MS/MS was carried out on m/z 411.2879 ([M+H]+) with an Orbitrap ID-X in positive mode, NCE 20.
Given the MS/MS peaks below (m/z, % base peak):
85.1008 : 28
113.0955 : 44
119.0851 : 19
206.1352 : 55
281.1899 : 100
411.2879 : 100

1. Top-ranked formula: C27H38O3
2. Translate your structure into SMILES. C#CC1(OC(=O)CCCCCC)CCC2C3CCC4=CC(=O)CCC4C3CCC21C
3. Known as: norethisteroneenanthate
